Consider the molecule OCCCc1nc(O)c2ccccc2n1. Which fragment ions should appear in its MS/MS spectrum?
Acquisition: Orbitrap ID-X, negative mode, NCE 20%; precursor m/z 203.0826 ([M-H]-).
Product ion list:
Intense, > 30 %: m/z 203.0816 [C11H11N2O2-]
Moderate, 5–30 %: m/z 185.0710 [C11H9N2O-]
Faint, ≤ 5 %: m/z 201.0659
